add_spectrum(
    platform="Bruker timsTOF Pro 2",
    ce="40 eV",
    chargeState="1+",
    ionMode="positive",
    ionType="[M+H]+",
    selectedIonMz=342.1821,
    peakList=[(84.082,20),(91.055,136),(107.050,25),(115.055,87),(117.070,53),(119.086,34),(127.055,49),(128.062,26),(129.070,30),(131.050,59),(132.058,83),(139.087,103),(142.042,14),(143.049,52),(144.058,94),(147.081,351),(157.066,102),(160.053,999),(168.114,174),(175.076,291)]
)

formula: C19H23N3O3
name: 1-[(1R,2R)-2-(2-methoxyphenyl)cyclopropanecarbonyl]-3-(3-methyl-1,2,4-oxadiazol-5-yl)piperidine
smiles: C(=O)(C1CC1c1ccccc1OC)N1CCCC(c2nc(C)no2)C1
